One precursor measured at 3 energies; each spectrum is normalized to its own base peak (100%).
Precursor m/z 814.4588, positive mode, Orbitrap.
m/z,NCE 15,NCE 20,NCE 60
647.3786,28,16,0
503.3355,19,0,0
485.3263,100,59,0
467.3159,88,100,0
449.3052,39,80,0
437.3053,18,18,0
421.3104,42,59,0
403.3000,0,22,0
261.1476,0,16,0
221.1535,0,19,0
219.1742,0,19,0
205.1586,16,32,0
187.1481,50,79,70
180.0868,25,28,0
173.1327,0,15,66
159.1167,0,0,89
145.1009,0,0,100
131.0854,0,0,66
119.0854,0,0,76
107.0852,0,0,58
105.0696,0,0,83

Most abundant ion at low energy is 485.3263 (C30H45O5+); at high energy it is 145.1009 (C11H13+).
1. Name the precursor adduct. [M+NH4]+
2. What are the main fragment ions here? 647.3786 C36H55O10+, 503.3355 C30H47O6+, 485.3263 C30H45O5+, 467.3159 C30H43O4+, 449.3052 C30H41O3+, 437.3053 C29H41O3+, 421.3104 C29H41O2+, 403.3000 C29H39O+
3. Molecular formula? C41H64O15
4. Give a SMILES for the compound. CC1(CO)C(OC2OCC(O)C(O)C2O)C(O)CC2(C)C1CCC1(C)C2CC=C2C3CC(C)(C=O)CCC3(C(=O)OC3OC(CO)C(O)C(O)C3O)CCC21C
